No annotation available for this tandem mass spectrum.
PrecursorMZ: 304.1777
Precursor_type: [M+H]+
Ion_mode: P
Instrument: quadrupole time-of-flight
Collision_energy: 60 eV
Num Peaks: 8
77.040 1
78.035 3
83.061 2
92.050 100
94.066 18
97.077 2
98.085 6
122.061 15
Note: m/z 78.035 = C5H4N+
Going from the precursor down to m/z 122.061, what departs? C8H14N4O
What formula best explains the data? C15H21N5O2
Sum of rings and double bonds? 8
Which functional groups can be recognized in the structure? methoxy; tertiary amine; pyridine; piperazine
What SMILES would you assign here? COc1ncccc1CN1CCN(C)C(c2nc(C)no2)C1
